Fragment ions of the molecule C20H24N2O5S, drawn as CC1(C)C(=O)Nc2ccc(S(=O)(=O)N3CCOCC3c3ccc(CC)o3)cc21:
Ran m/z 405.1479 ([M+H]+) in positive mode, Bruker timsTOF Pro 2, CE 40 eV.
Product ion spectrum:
mz = { 117.058, 132.081, 139.075, 145.053, 148.076, 160.076, 166.087, 176.071, 181.110, 188.082, 224.038, 267.080 };
int = { 5, 7, 7, 3, 5, 100, 3, 51, 2, 14, 48, 20 };
